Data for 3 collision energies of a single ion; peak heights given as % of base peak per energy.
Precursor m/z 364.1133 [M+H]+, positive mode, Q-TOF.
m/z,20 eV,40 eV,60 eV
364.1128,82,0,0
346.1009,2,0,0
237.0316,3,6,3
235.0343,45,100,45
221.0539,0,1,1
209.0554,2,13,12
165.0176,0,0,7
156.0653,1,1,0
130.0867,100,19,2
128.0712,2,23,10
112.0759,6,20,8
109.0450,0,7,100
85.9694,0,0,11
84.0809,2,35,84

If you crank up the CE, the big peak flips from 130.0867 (C6H12NO2+) to 109.0450 (C7H6F+).
- Assign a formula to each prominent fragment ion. 235.0343 C11H8FN2OS+; 209.0554 C10H10FN2S+; 130.0867 C6H12NO2+; 128.0712 C6H10NO2+; 112.0759 C6H10NO+; 109.0450 C7H6F+; 84.0809 C5H10N+
- So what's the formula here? C17H18FN3O3S
- Putative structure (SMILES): O=C(O)C1CCCN(C(=O)Nc2ncc(Cc3ccc(F)cc3)s2)C1
